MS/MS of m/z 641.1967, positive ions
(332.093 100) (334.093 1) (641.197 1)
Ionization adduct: [2M+Na]+. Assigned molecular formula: C15H19NO4S. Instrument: Bruker timsTOF Pro 2. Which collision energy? 20 eV. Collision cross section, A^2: 252.7.
